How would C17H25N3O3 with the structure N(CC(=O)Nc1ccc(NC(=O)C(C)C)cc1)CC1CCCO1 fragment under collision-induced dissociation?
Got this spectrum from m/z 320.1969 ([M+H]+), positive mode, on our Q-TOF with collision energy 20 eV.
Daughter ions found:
| mz | RelativeIntensity |
| :--- | :--- |
| 70.0653 | 10 |
| 85.0646 | 2 |
| 114.0918 | 100 |
| 179.1186 | 22 |
| 236.1395 | 2 |
| 320.1973 | 46 |
CCS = 191.2
